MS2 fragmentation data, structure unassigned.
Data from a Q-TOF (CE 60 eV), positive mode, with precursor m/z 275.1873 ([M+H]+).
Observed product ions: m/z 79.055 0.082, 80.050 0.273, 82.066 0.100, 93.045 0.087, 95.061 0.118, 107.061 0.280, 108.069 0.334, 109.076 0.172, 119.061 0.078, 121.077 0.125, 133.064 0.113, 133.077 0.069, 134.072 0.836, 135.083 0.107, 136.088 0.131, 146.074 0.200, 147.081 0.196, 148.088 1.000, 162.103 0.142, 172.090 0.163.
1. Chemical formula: C15H22N4O
2. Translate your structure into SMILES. CN1CCc2ncnc(N3CCC(O)(C4CC4)C3)c2C1
3. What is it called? 3-cyclopropyl-1-{6-methyl-5H,6H,7H,8H-pyrido[4,3-d]pyrimidin-4-yl}pyrrolidin-3-ol
